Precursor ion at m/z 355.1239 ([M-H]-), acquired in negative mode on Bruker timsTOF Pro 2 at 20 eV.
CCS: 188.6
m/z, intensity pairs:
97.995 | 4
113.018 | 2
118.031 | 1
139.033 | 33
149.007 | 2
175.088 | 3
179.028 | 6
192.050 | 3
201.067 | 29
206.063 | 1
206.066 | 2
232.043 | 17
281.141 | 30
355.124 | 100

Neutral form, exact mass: 356.1307. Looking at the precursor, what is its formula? C18H19N4O2S-. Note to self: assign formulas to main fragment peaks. 232.043 C12H10NO2S-; 201.067 C11H9N2O2-; 179.028 C8H7N2OS-; 139.033 C6H7N2S-; 97.995 C3H2N2S-. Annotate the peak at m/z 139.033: C6H7N2S-. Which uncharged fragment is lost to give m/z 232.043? C6H9N3. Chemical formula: C18H20N4O2S. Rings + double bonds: 11. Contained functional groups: amide; thioether; benzene ring; imidazole. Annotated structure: O=C(CSc1nccn1C1CC1)Nc1cccc(C(=O)NC2CC2)c1.
